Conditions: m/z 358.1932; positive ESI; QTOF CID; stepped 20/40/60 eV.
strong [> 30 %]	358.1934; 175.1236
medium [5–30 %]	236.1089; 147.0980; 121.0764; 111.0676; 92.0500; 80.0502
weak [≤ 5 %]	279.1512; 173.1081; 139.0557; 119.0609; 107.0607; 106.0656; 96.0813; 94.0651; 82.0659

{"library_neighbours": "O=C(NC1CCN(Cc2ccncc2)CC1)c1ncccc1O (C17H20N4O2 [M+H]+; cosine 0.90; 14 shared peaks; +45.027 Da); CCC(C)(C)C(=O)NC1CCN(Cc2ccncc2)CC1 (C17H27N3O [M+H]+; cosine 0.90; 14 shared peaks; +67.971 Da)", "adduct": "[M+H]+", "formula": "C20H24FN3O2", "precursor_ion": "C20H25FN3O2+", "smiles": "Cc1ccc(F)c(OCC(=O)NC2CCN(Cc3ccncc3)CC2)c1", "name": "2-(2-fluoro-5-methylphenoxy)-N-{1-[(pyridin-4-yl)methyl]piperidin-4-yl}acetamide"}
